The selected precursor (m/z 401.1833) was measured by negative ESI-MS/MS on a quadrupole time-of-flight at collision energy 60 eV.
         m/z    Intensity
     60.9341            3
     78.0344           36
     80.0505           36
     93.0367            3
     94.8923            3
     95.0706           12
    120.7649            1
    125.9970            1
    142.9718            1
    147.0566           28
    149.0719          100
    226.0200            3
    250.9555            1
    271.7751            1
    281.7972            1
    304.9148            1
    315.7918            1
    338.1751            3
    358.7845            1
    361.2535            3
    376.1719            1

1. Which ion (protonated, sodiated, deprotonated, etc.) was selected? [M+HCOO]-
2. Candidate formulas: C19H24N4O3 (+0.7 ppm), C15H28F3N2O2P (+2.9 ppm), C17H21FN8 (-6.2 ppm), C12H29FN6OS2 (+6.4 ppm), C16H34ClO4P (-9.1 ppm); 51 CHNOPSFCl formulas within 10 ppm
3. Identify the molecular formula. C19H24N4O3
4. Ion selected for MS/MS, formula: C20H25N4O5-
5. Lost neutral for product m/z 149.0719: C12H16N2O4
6. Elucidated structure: O=C(NCC1CC(c2nc(C3CC3)no2)CC1O)c1cccn1C1CC1
